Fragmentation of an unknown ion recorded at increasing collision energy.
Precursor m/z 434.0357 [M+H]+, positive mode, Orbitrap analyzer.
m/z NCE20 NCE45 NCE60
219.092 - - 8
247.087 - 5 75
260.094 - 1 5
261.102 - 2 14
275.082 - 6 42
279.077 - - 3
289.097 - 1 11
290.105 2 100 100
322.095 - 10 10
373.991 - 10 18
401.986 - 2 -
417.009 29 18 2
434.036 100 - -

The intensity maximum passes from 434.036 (C18H17IN3O2+) at low energy to 290.105 (C18H14N2O2+) at high energy.
1. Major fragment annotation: 417.009 C18H14IN2O2+, 373.991 C16H11IN2O+, 290.105 C18H14N2O2+, 289.097 C18H13N2O2+, 275.082 C17H11N2O2+, 261.102 C17H13N2O+
2. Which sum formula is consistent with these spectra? C18H16IN3O2
3. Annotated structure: COc1cccc(Nc2c(C(N)=O)cnc3c(C)cc(I)cc23)c1
